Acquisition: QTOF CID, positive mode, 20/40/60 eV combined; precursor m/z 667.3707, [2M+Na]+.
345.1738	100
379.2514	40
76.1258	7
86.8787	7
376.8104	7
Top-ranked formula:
C17H26N2O4
Precursor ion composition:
C34H52N4NaO8+
